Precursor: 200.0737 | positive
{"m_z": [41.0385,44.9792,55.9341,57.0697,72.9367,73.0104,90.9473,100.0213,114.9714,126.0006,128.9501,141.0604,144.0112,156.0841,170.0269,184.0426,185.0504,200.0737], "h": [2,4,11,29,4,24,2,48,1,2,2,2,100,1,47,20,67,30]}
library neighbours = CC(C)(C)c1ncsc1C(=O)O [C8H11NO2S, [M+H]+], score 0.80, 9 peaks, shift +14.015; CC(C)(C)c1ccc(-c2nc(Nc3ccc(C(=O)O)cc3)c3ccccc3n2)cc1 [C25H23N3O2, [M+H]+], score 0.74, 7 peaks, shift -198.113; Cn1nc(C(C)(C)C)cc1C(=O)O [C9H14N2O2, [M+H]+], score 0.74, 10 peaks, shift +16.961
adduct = [M+H]+
formula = C9H13NO2S
fragments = 185.0504 C8H11NO2S+; 184.0426 C8H10NO2S+; 170.0269 C7H8NO2S+; 144.0112 C5H6NO2S+; 100.0213 C4H6NS+; 57.0697 C4H9+
smiles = C(=O)(O)c1sc(C(C)(C)C)nc1C
name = 2-tert-butyl-4-methyl-1,3-thiazole-5-carboxylic acid
instrument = Orbitrap ID-X
collision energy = 45% (normalized)
